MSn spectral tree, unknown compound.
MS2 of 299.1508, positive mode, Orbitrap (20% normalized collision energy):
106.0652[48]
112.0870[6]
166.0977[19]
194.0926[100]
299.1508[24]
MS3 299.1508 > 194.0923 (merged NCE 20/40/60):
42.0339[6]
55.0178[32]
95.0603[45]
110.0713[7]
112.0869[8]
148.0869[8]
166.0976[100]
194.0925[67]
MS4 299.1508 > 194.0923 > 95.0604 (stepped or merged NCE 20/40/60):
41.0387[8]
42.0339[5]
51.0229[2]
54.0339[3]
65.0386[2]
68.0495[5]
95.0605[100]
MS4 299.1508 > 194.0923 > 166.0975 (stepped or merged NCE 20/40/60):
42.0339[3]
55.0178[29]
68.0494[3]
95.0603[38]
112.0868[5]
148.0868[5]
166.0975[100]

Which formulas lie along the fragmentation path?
C16H19N4O2+ -(C7H7N)-> C9H12N3O2+ -(C4H5NO2)-> C5H7N2+
C16H19N4O2+ -(C7H7N)-> C9H12N3O2+ -(CO)-> C8H12N3O+
{"adduct": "[M+H]+", "formula": "C16H18N4O2", "smiles": "Cc1n[nH]c(C)c1NC(=O)C1CC(=O)N(c2ccccc2)C1", "name": "N-(3,5-dimethyl-1H-pyrazol-4-yl)-5-oxo-1-phenylpyrrolidine-3-carboxamide"}
